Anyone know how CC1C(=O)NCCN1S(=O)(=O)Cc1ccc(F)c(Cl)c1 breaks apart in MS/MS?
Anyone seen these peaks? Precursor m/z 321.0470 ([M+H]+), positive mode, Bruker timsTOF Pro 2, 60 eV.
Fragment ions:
143.0067: 100%; 116.9911: 8%; 108.0373: 11%; 107.0300: 18%; 83.0307: 3%
CCS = 167.8
